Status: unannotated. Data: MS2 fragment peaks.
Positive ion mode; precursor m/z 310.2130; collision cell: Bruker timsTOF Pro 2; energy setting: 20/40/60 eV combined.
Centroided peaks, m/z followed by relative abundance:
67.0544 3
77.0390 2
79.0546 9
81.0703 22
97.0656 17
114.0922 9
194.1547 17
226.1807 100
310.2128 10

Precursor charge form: [M+H]+. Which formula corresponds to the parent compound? C16H27N3O3. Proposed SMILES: COC1CCC(NC(c2nc(C)no2)C2CCOCC2)CC1. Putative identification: 4-methoxy-N-[(3-methyl-1,2,4-oxadiazol-5-yl)(oxan-4-yl)methyl]cyclohexan-1-amine.
